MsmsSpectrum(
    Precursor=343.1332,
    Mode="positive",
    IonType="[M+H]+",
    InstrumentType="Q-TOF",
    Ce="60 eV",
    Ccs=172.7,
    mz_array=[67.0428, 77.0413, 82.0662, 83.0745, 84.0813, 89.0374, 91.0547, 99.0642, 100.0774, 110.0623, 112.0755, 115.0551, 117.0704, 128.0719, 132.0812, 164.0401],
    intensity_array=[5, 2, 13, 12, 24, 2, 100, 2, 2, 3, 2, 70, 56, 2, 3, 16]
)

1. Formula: C15H22N2O5S
2. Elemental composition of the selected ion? C15H23N2O5S+
3. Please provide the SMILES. O=C(O)C1CCCN(S(=O)(=O)NCC(O)Cc2ccccc2)C1
